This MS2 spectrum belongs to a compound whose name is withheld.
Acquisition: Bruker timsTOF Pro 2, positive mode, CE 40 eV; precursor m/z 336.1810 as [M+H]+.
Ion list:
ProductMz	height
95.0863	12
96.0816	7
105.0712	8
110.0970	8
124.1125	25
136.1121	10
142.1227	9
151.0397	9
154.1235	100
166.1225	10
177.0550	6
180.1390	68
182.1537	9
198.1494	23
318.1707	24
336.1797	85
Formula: C18H25NO5
Smiles: c1cc(C(=O)O)ccc1OCC(O)CN1CC(C)(C)C2COCC21
